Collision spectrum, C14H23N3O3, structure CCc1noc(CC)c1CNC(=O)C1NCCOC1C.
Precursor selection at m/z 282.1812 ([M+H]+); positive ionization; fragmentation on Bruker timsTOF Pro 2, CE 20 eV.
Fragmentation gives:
strong (>30%): 100.076 [C5H10NO+] 110.061 [C6H8NO+] 138.092 [C8H12NO+]
medium (5-30%): 145.098 [C6H13N2O2+] 157.098 [C7H13N2O2+] 282.182 [C14H24N3O3+]
weak (<5%): 82.066 [C5H8N+] 126.092 [C7H12NO+]
